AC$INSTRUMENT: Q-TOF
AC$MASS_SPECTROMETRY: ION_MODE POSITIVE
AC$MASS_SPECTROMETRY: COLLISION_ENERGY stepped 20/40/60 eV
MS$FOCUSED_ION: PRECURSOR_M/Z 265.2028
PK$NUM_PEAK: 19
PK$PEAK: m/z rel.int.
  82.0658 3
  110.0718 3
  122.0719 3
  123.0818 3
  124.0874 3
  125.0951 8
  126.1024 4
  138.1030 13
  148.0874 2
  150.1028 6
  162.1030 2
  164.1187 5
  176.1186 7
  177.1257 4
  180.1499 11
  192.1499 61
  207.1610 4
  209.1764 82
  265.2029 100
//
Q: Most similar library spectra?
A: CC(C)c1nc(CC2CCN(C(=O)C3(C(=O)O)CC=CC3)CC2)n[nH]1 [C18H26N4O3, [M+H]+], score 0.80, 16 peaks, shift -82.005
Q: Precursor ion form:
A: [M+H]+
Q: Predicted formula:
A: C14H24N4O
Q: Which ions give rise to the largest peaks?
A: 209.1764 C11H21N4+; 192.1499 C11H18N3+; 138.1030 C7H12N3+
Q: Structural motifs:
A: amide; piperidine
Q: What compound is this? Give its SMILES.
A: CCC(=O)N1CCC(Cc2n[nH]c(C(C)C)n2)CC1
Q: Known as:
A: 1-(4-{[5-(propan-2-yl)-1H-1,2,4-triazol-3-yl]methyl}piperidin-1-yl)propan-1-one
